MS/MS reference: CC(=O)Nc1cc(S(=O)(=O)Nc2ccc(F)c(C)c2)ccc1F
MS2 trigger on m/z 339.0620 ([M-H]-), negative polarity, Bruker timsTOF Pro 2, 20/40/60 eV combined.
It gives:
91.0189 5
109.0338 4
123.0492 12
124.0572 44
131.0378 74
151.0434 3
194.9998 24
240.0710 3
255.0938 8
297.0509 2
319.0568 100
339.0622 84
CCS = 172.5
